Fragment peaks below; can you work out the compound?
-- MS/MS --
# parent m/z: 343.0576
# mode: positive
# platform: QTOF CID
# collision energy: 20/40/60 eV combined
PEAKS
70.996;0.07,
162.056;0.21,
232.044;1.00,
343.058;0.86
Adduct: [M+H]+
What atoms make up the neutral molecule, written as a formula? C17H14N2O2S2
State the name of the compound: methyl 3-{4-[(pyridin-2-ylsulfanyl)methyl]-1,3-thiazol-2-yl}benzoate
Structure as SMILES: c1cc(C(=O)OC)cc(-c2nc(CSc3ccccn3)cs2)c1
